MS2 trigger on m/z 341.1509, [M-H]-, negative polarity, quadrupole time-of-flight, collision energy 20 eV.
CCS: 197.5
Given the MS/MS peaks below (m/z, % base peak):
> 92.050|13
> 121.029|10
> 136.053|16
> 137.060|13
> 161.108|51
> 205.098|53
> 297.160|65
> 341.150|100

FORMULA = C19H22N2O4
SMILES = c12cc(OC)ccc1CN(Cc1ncccc1C(=O)O)CC(C)(C)O2
